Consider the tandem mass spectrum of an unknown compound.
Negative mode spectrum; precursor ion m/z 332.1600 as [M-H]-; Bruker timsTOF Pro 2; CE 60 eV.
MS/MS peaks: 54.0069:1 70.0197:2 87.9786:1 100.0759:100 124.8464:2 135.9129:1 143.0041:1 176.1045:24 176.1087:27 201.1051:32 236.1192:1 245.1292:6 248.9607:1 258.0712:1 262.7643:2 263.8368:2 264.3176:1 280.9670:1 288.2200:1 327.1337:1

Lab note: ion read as [M-H]-, so M = 332.1600 + 1.0073 = 333.1673 Da.
Of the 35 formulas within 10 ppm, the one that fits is C17H23N3O4 (-4.7 ppm, RDBE 8).
Interpretation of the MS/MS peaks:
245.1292 C14H17N2O2-, loss of C3H5NO2
176.1087 C11H14NO-, loss of C6H8N2O3
100.0759 C5H10NO-, loss of C12H12N2O3
Verdict: O=C(Nc1cccc(C(=O)N2CCOC(C(N)=O)C2)c1)C(C)(C)C (formula C17H23N3O4).
